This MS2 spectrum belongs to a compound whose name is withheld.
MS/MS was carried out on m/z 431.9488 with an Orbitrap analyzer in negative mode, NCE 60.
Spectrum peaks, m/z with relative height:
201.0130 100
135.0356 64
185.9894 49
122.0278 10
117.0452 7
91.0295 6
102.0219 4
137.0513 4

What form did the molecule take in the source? [M-H]-
MONOISOTOPIC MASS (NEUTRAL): 432.9566
Formula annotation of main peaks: 117.0452 C7H5N2-
From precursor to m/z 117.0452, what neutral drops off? C7H7BrFNO3S2
Elemental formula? C14H13BrFN3O3S2
Groups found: amide, aniline nitrogen, sulfonamide, benzene ring, thiophene, aryl fluoride, aryl bromide
2D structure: CN1c2ccc(F)cc2N(CCNC(=O)c2cc(Br)cs2)S1(=O)=O
